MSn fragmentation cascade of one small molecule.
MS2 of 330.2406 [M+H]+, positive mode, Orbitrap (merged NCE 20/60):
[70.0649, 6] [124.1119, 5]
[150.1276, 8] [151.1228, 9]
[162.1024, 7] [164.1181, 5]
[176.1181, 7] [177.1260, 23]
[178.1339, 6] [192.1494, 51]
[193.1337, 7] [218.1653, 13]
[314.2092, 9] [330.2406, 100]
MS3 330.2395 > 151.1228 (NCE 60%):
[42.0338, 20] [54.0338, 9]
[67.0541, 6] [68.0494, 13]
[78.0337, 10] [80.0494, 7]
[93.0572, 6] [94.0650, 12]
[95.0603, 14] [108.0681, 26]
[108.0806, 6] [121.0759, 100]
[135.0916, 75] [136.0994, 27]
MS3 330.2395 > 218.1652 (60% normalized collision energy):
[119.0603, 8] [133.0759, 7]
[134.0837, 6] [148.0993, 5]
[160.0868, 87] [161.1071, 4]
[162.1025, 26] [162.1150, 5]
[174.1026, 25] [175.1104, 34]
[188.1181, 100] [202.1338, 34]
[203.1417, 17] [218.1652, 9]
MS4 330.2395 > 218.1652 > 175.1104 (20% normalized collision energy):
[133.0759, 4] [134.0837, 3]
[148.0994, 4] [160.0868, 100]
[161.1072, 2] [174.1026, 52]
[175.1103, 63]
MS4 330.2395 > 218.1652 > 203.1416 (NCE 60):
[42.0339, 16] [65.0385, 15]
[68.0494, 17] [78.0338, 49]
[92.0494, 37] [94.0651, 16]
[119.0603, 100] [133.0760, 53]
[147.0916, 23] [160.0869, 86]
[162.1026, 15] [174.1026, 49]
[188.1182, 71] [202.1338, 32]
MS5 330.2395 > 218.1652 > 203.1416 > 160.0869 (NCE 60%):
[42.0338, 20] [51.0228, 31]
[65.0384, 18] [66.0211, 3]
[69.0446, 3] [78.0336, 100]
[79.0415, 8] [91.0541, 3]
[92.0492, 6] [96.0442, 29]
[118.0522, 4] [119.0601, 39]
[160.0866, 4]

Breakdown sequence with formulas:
C17H28N7+ -(C8H13N5)-> C9H15N2+
C17H28N7+ -(C4H8N4)-> C13H20N3+ -(C3H7)-> C10H13N3+
C17H28N7+ -(C4H8N4)-> C13H20N3+ -(CH3)-> C12H17N3+ -(C3H7)-> C9H10N3+
1. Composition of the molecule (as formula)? C17H27N7
2. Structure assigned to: 4-tert-butyl-2-methyl-6-{4-[2-(2H-1,2,3-triazol-2-yl)ethyl]piperazin-1-yl}pyrimidine
3. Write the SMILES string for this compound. Cc1nc(N2CCN(CCn3nccn3)CC2)cc(C(C)(C)C)n1
